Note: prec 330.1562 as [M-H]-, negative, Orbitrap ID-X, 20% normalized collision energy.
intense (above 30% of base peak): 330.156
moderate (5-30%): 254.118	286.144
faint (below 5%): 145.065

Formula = C16H21N5O3
Precursor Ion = C16H20N5O3-
Rdbe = 9
